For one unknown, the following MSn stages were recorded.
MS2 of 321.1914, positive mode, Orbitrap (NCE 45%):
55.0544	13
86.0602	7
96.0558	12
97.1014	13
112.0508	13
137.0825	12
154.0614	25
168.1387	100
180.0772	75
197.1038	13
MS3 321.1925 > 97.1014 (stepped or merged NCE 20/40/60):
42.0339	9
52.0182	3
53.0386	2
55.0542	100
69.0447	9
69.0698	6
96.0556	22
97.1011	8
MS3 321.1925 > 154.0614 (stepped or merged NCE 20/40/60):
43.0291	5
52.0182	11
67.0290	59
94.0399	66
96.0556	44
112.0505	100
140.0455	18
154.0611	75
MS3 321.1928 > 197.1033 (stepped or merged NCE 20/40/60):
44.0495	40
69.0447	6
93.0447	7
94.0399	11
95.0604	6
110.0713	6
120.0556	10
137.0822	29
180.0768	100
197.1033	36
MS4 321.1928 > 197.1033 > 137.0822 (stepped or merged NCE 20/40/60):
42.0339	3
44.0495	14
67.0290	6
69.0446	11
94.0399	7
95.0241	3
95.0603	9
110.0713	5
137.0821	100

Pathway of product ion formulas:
C16H25N4O3+ -(C9H12N4O3)-> C7H13+
C16H25N4O3+ -(C10H17NO)-> C6H8N3O2+
C16H25N4O3+ -(C8H12O)-> C8H13N4O2+ -(C2H4O2)-> C6H9N4+
1. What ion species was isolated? [M+H]+
2. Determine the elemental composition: C16H24N4O3
3. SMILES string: COC(=O)c1nccc(NCCNC(=O)CC2CCCCC2)n1
